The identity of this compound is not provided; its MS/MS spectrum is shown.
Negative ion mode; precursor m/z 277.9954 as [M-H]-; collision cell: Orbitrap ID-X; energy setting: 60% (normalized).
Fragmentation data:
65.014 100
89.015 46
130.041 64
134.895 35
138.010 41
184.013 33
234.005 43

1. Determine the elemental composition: C9H5ClF3N3O2
2. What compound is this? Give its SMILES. Cc1cc(C(F)(F)F)n2nc(C(=O)O)c(Cl)c2n1
